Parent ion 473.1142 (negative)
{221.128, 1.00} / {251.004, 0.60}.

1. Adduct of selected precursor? [M+Cl]-
2. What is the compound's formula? C22H27ClO7
3. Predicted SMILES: CCOc1ccc(Cc2cc(C3(OC)OC(CO)C(O)C(O)C3O)ccc2Cl)cc1
4. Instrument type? Orbitrap ID-X
5. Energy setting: stepped or merged NCE 15/20/60
